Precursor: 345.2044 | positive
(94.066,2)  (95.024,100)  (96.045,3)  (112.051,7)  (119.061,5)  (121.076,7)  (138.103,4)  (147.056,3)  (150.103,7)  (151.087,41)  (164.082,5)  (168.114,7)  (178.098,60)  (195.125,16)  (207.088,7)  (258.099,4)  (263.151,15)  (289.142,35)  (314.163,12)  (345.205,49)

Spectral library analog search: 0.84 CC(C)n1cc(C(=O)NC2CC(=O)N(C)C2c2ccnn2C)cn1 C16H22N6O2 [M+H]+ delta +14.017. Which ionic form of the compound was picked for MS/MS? [M+H]+. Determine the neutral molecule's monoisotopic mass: 344.1961. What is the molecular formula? C17H24N6O2. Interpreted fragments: 178.098 C9H12N3O+, 151.087 C8H11N2O+, 95.024 C4H3N2O+. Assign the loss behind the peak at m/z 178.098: C8H13N3O. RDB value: 9. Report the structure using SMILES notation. c1cc(C2C(NC(=O)c3cnn(C(C)(C)C)c3)CC(=O)N2C)n(C)n1. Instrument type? Bruker timsTOF Pro 2. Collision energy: 20/40/60 eV combined. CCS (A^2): 194.3.
